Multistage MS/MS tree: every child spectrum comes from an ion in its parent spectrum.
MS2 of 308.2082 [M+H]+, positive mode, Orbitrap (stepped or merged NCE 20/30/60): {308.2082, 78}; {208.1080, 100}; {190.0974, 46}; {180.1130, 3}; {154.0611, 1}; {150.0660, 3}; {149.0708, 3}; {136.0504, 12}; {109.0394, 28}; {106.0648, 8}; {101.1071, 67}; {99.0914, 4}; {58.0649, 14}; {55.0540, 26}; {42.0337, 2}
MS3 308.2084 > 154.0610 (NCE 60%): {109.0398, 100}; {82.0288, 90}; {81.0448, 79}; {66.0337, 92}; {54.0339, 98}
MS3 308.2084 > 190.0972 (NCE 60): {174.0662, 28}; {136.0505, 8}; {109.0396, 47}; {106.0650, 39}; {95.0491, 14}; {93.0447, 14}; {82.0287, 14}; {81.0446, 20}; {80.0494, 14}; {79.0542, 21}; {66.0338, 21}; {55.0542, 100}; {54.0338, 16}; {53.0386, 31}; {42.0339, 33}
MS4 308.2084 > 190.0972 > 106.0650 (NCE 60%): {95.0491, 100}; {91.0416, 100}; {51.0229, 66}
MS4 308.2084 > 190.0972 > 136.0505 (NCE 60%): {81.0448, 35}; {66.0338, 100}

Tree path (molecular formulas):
C15H26N5O2+ -(C9H18N2)-> C6H8N3O2+
C15H26N5O2+ -(C5H14N2O)-> C10H12N3O+ -(C3H4N2O)-> C7H8N+
C15H26N5O2+ -(C5H14N2O)-> C10H12N3O+ -(C4H6)-> C6H6N3O+
1. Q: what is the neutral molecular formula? C15H25N5O2
2. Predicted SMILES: COc1nccc(C(=O)NCC(C)(C)N2CCN(C)CC2)n1
